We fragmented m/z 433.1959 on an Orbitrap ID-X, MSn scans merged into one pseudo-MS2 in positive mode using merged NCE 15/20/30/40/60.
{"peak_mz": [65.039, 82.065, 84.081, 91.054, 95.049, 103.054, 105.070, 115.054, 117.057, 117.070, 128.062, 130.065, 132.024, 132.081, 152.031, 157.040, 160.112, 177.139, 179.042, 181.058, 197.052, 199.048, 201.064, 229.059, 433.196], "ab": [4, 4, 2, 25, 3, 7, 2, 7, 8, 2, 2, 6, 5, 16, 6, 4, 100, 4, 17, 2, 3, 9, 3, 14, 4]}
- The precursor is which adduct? [M+H]+
- Enter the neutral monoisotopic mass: 432.1885
- Major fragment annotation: 160.112 C11H14N+, 132.081 C9H10N+, 91.054 C7H7+
- Anyone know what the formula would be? C21H23F3N6O
- Groups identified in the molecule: methoxy, secondary amine, benzene ring, piperidine, trifluoromethyl
- Structure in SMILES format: COc1ccc(-n2nnnc2C(F)(F)F)cc1CNC1CCCNC1c1ccccc1
- What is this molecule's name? Vofopitant
